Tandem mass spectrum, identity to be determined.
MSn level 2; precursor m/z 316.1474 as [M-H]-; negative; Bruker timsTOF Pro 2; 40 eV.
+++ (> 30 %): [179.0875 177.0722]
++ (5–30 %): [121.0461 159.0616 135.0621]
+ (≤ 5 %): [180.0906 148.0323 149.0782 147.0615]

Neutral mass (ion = [M-H]-): 316.1474 + 1.0073 = 317.1547 Da.
Taking C17H20FN3O2 from the 32 candidates at 10 ppm (+2.3 ppm error, RDBE 9).
Explaining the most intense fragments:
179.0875 C11H12FO-, loss of C6H7N3O
177.0722 C11H10FO-, loss of C6H9N3O
159.0616 C11H8F-, loss of C6H11N3O2
135.0621 C9H8F-, loss of C8H11N3O2
121.0461 C8H6F-, loss of C9H13N3O2
Identified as CCn1cc(NC(=O)C2(c3cccc(F)c3)CCOCC2)cn1 (molecular formula C17H20FN3O2).
